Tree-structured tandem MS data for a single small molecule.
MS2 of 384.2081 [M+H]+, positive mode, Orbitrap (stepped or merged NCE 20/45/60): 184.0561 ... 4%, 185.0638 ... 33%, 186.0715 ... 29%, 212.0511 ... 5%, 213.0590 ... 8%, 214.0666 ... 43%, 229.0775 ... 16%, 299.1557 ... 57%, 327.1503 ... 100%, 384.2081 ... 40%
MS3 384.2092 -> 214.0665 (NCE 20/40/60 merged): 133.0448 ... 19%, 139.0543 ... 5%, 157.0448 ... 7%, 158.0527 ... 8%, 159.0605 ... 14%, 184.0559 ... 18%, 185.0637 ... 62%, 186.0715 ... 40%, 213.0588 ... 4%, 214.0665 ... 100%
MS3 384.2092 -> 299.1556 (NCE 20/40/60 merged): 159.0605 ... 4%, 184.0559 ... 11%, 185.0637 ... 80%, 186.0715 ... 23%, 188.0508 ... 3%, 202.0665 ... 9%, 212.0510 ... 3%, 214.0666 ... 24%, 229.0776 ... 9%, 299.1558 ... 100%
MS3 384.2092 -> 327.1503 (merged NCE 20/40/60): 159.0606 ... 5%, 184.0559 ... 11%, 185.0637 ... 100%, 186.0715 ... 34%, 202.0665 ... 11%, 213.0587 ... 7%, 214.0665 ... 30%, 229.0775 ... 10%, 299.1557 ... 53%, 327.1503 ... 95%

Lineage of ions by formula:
C22H27FN3O2+ -(C9H18N2O)-> C13H9FNO+
C22H27FN3O2+ -(C4H7NO)-> C18H20FN2O+
C22H27FN3O2+ -(C3H7N)-> C19H20FN2O2+
Predicted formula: C22H26FN3O2
Elucidated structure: Cc1c(F)cc(C(=O)NC2CC2)cc1-c1ccc(C(=O)NCC(C)(C)C)cn1
What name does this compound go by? Losmapimod
